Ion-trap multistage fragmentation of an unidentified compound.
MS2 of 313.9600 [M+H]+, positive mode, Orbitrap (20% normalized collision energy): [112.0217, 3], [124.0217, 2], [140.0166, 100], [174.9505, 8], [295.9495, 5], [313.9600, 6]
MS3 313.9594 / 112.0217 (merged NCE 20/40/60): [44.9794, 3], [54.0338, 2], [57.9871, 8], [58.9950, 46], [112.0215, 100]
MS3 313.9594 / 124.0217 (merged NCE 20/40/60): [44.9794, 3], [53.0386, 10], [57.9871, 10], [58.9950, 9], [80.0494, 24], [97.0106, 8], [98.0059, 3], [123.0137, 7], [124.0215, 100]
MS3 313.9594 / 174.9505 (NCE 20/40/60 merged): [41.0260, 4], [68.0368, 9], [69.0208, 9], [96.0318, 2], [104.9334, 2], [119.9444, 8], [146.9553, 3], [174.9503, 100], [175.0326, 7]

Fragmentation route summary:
C10H9BrN3O2S+, minus C5H3BrN2O2 gives C5H6NS+
C10H9BrN3O2S+, minus C4H3BrN2O2 gives C6H6NS+
C10H9BrN3O2S+, minus C6H5NOS gives C4H4BrN2O+
Anyone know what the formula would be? C10H8BrN3O2S. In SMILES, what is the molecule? Brc1cnc(OC2(c3nccs3)COC2)nc1.
